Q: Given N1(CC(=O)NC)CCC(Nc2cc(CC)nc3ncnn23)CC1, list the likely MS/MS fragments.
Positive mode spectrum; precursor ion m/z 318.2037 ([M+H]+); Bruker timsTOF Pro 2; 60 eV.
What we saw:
above 30% of base peak at m/z 68.052 [C4H6N+],79.054 [C6H7+],96.081 [C6H10N+],101.072 [C4H9N2O+],120.055,149.069,163.099,164.093 [C7H10N5+].
5-30% at m/z 92.050 [C6H6N+],94.066 [C6H8N+],123.066,135.057 [C7H7N2O+],135.093 [C8H11N2+],137.082,145.050 [C7H5N4+],216.125 [C11H14N5+].
